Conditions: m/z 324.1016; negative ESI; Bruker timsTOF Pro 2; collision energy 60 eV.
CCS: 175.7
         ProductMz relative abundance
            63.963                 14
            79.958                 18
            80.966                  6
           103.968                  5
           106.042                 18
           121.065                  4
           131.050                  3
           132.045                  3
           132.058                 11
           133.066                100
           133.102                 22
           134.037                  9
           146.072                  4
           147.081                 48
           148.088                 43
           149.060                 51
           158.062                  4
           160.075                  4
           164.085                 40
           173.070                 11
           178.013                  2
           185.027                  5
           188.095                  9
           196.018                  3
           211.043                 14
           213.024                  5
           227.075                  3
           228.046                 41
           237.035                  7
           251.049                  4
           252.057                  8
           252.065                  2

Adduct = [M-H]-
Neutral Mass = 325.1096
Formula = C14H19N3O4S
Fragments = 211.043 C10H11O3S-; 147.081 C10H11O-; 133.102 C10H13-; 79.958 O3S-; 63.963 O2S-
Groups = methoxy; sulfonamide; benzene ring
Name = 4-methoxy-5-methyl-N-(4-methyl-1,2,5-oxadiazol-3-yl)-2-(propan-2-yl)benzene-1-sulfonamide
Smiles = COc1cc(C(C)C)c(S(=O)(=O)Nc2nonc2C)cc1C
